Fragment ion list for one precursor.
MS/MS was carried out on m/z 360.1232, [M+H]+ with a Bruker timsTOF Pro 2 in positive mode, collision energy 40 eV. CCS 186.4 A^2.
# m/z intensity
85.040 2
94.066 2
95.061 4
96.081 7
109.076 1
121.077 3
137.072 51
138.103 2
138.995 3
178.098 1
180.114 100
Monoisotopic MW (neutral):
359.1149
Annotated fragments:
180.114 C9H14N3O+; 137.072 C7H9N2O+; 96.081 C6H10N+; 95.061 C5H7N2+
Which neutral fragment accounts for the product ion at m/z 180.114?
C8H5ClN2O
Molecular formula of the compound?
C17H18ClN5O2
What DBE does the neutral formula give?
11
Structure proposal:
Cc1nc(C2CCN(Cc3noc(-c4cccc(Cl)c4)n3)CC2)no1
